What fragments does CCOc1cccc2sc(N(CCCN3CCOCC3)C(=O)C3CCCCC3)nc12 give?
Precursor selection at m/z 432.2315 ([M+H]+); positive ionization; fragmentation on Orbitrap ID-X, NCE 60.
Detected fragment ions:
# small
179.0273
# medium
55.0539 [C4H7+]; 100.0752 [C5H10NO+]; 128.1065 [C7H14NO+]; 206.0506 [C10H10N2OS+]; 207.0583 [C10H11N2OS+]; 260.1102
# large
83.0851 [C6H11+]; 235.0897 [C12H15N2OS+]
